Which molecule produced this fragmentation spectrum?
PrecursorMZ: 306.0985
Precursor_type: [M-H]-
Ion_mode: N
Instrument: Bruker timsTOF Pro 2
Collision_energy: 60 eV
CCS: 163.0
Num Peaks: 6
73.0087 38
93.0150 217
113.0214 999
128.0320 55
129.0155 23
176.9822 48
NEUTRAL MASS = 307.1054
PRECURSOR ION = C13H18F2NO3S-
FRAGMENTS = 176.9822 C6H3F2O2S-, 113.0214 C6H3F2-, 93.0150 C6H2F-, 73.0087 C6H-
FORMULA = C13H19F2NO3S
GROUPS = alcohol; sulfonamide; benzene ring; aryl fluoride
SMILES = CC(C)(C)C(CCO)NS(=O)(=O)c1ccc(F)c(F)c1
